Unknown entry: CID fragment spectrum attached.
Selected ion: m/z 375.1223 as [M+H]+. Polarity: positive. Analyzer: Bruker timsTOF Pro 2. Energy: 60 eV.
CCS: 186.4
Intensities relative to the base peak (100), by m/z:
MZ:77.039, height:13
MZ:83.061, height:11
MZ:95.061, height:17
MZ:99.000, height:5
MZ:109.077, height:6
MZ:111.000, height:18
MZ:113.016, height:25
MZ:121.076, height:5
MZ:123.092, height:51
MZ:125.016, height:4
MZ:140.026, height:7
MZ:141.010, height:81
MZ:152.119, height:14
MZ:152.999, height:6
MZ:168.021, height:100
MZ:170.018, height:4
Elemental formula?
C18H19ClN4O3
Predicted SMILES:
Cn1ccnc1C1CCN(C(=O)CN2C(=O)COc3ccc(Cl)cc32)C1
